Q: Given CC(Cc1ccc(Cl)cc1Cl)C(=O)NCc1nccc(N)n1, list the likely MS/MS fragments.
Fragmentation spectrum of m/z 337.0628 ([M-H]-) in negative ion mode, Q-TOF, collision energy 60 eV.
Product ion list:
67.0283 : 2%
94.0411 : 71% [C4H4N3-]
107.0495 : 5%
121.0521 : 9% [C5H5N4-]
123.0678 : 100% [C5H7N4-]
CCS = 176.4
